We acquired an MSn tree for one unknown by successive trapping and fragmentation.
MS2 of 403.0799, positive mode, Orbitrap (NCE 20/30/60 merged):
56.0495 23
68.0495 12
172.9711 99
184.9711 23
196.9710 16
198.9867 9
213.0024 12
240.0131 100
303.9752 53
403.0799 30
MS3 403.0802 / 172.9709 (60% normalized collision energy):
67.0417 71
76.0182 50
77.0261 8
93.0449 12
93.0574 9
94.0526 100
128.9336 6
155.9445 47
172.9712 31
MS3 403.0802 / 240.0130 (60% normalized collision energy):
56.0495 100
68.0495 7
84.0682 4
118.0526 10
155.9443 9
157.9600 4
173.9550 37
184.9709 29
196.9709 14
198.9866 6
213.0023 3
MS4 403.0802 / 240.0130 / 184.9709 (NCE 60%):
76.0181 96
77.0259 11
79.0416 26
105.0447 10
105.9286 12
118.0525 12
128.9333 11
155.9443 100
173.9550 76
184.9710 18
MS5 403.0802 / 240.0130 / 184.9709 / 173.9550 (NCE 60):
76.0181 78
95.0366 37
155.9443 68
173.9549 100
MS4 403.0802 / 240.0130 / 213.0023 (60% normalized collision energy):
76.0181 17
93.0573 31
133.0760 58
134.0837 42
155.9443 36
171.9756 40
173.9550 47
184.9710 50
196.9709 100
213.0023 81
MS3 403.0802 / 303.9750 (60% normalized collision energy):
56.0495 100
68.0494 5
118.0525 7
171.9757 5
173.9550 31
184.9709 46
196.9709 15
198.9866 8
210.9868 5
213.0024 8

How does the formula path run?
C15H24BrN4O2S+, minus C10H18N2O2S gives C5H6BrN2+
C15H24BrN4O2S+, minus C6H13NO2S gives C9H11BrN3+, minus C3H5N gives C6H6BrN2+
C15H24BrN4O2S+, minus C6H13NO2S gives C9H11BrN3+, minus CHN gives C8H10BrN2+
C15H24BrN4O2S+, minus C6H13N gives C9H11BrN3O2S+
1. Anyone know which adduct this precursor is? [M+H]+
2. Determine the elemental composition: C15H23BrN4O2S
3. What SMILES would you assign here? CC1CCN(S(=O)(=O)N2CCN(c3ccc(Br)cn3)CC2)CC1
